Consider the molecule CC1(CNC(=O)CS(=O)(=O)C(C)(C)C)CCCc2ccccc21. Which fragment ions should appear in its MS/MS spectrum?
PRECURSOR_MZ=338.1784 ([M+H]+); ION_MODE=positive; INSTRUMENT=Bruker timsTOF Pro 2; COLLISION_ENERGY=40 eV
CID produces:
> 30 % | 117.0704 [C9H9+] / 159.1176 [C12H15+]
5–30 % | 145.1020 [C11H13+] / 202.1240 [C13H16NO+] / 129.0703 [C10H9+]
≤ 5 % | 157.1019 [C12H13+] / 158.1095 [C12H14+] / 143.0862 [C11H11+] / 91.0548 [C7H7+] / 115.0546 [C9H7+] / 131.0859 [C10H11+]
